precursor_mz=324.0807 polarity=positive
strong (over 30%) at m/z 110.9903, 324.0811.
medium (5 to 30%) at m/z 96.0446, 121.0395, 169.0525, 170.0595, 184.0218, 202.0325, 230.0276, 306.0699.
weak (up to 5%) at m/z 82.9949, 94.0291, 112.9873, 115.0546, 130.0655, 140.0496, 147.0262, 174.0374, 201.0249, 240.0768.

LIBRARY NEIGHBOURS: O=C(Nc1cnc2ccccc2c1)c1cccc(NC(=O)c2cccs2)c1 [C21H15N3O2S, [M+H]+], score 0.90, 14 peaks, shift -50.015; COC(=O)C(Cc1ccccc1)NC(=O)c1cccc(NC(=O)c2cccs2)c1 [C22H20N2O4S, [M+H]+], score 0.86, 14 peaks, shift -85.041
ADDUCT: [M+H]+
FORMULA: C17H13N3O2S
PRECURSOR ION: C17H14N3O2S+
SMILES: O=C(Nc1cccnc1)c1cccc(NC(=O)c2cccs2)c1
INSTRUMENT: Bruker timsTOF Pro 2
COLLISION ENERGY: 20/40/60 eV combined
CCS: 185.2
